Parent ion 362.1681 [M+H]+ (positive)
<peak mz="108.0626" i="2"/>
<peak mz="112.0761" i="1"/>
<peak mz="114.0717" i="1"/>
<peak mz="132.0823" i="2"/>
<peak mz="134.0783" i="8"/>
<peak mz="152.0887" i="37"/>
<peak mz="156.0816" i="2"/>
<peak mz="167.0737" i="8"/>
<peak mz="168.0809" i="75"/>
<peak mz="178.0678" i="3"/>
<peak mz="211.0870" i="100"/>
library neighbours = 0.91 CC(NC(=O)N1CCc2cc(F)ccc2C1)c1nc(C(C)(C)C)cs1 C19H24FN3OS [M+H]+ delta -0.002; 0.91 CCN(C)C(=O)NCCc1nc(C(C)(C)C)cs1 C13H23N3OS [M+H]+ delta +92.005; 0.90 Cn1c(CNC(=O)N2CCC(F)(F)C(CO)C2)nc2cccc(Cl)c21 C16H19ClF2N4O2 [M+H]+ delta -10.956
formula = C19H21F2N3O2
fragments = 211.0870 C13H11N2O+, 168.0809 C12H10N+, 152.0887 C6H12F2NO+
groups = urea, benzene ring, pyridine, morpholine
smiles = CC1(C(F)F)CN(C(=O)NCc2cccc(-c3ccccn3)c2)CCO1
name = 2-(difluoromethyl)-2-methyl-N-{[3-(pyridin-2-yl)phenyl]methyl}morpholine-4-carboxamide
instrument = Bruker timsTOF Pro 2
collision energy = 40 eV
ccs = 176.1
